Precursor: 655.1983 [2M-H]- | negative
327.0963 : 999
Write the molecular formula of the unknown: C15H15F3N2O3
Which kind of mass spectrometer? Bruker timsTOF Pro 2
Which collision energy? 20 eV
Collision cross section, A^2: 230.7
